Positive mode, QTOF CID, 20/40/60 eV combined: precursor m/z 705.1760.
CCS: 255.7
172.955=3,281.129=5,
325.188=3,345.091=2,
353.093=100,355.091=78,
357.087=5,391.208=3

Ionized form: [2M+H]+
Neutral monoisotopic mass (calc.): 352.0858
What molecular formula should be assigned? C16H18Cl2N4O
Fragmentation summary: 353.093 C16H19Cl2N4O+
Translate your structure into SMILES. Clc1cc(Cl)ccc1C(=O)N1CCn2c(CC(C)C)nnc2C1
